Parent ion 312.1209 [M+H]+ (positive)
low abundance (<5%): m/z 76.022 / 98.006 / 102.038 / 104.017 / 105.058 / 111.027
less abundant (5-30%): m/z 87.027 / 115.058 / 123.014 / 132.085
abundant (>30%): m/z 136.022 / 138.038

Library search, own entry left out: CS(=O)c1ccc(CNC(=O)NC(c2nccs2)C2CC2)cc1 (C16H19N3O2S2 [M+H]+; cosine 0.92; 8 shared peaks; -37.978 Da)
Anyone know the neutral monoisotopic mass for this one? 311.1126
Candidate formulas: C13H26ClNOS2 (-2.6 ppm), C14H21N3OS2 (+3.3 ppm), C8H18ClN7O4 (+8.8 ppm); 44 CHNOPSFCl formulas within 10 ppm
Formula: C14H21N3OS2
State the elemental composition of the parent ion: C14H22N3OS2+
Annotated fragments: 138.038 C7H8NS+; 136.022 C7H6NS+; 123.014 C6H5NS+; 115.058 C6H11S+; 87.027 C4H7S+
Equivalents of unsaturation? 6
Elucidated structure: CC1SCCN(C(=O)NC(c2nccs2)C2CC2)C1C
Chemical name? N-[cyclopropyl(1,3-thiazol-2-yl)methyl]-2,3-dimethylthiomorpholine-4-carboxamide
Which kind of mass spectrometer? Bruker timsTOF Pro 2
Energy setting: 40 eV
Collision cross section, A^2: 173.2
